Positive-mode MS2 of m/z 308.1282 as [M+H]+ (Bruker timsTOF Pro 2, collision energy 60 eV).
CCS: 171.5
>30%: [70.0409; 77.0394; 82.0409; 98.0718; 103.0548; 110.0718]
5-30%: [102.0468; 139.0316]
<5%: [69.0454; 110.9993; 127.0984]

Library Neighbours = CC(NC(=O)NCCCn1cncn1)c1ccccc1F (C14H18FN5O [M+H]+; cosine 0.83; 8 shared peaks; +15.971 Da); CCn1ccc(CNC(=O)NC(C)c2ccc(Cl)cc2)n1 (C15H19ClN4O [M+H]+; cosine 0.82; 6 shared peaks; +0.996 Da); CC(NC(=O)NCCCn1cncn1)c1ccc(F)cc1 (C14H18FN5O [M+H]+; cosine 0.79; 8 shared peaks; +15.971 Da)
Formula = C14H18ClN5O
Smiles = CCn1ncnc1CNC(=O)NC(C)c1ccc(Cl)cc1
